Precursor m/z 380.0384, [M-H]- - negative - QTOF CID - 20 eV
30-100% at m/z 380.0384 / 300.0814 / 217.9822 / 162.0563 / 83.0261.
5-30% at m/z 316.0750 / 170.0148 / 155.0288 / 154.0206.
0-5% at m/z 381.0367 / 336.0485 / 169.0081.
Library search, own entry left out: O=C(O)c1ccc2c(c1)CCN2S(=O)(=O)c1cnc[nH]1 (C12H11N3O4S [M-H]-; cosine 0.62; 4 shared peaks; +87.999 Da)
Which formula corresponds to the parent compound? C15H15N3O5S2
Formula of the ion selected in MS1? C15H14N3O5S2-
Top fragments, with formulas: 336.0485 C14H14N3O3S2-; 217.9822 C6H6N2O3S2-; 162.0563 C9H8NO2-; 155.0288 C6H7N2OS-; 154.0206 C6H6N2OS-
How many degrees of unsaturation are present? 10
What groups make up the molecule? carboxylic acid; amide; aniline nitrogen; sulfonamide; benzene ring; thiazole
Structure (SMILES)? CC(=O)Nc1nc(C)c(S(=O)(=O)N2CCc3cccc(C(=O)O)c32)s1
Q: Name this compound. 1-[(2-acetamido-4-methyl-1,3-thiazol-5-yl)sulfonyl]-2,3-dihydro-1H-indole-7-carboxylic acid
